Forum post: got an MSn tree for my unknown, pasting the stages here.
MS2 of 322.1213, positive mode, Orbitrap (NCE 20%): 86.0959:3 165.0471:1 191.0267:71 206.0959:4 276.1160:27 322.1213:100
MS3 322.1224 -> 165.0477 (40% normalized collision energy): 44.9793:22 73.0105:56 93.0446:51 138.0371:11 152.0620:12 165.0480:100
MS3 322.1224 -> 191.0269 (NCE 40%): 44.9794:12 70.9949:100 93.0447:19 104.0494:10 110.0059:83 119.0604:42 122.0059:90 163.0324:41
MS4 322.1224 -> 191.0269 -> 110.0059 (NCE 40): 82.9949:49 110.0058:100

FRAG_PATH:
C15H20N3O3S+ -(C7H11NO3)-> C8H9N2S+
C15H20N3O3S+ -(C6H13NO2)-> C9H7N2OS+ -(C4H3NO)-> C5H4NS+
adduct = [M+H]+
formula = C15H19N3O3S
smiles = Cc1nc(-n2cccc2)sc1C(=O)NC(CC(C)C)C(=O)O
name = EiM08-09945
